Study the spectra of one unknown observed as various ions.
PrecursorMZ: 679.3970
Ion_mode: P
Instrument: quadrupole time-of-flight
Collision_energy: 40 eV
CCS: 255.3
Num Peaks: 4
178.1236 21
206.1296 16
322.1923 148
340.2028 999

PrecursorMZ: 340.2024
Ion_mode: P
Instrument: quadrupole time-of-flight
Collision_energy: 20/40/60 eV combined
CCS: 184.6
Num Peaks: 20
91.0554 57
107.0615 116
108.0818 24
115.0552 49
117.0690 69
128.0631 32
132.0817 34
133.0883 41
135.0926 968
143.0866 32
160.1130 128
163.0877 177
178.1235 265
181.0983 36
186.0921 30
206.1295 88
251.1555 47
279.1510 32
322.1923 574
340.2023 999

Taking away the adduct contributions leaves 339.1949 from 679.3970 as [2M+H]+; 339.1951 from 340.2024 as [M+H]+.
FORMULA	C20H25N3O2
FRAGMENTS	from the [M+H]+ precursor, 322.1923 C20H24N3O+, 178.1235 C11H16NO+, 163.0877 C9H11N2O+, 160.1130 C11H14N+, 135.0926 C8H11N2+
SMILES	CC1(c2ccccc2)CN(C(=O)Cc2n[nH]c3c2CCCC3)CCO1
